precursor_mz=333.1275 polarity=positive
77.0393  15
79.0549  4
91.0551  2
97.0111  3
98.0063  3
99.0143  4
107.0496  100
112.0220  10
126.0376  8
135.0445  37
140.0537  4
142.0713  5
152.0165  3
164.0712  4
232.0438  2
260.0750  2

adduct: [M+H]+
formula: C17H20N2O3S
name: 4-{[1-(4-tert-butyl-1,3-thiazol-5-yl)-N-methylformamido]methyl}benzoic acid
smiles: CN(Cc1ccc(C(=O)O)cc1)C(=O)c1scnc1C(C)(C)C
instrument: Bruker timsTOF Pro 2
collision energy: 60 eV
ccs: 182.4
